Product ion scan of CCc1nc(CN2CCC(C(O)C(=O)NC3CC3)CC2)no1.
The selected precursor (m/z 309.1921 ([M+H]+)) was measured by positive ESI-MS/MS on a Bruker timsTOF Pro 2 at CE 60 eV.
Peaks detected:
126.0916 92
108.0813 75
98.0968 100
98.0601 22
97.0650 30
96.0807 31
93.0576 43
83.0494 17
80.0497 11
79.0543 21
70.0661 28
